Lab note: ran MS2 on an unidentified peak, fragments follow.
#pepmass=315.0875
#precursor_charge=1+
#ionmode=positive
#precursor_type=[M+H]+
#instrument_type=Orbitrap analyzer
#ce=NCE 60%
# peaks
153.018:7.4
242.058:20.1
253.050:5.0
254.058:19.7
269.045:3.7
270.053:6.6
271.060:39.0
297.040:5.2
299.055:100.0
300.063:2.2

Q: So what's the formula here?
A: C17H14O6
Q: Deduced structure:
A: COc1ccc(-c2cc(=O)c3c(O)cc(O)cc3o2)cc1OC
Q: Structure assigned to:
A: 4'-METHYLCHRYSOERIOL
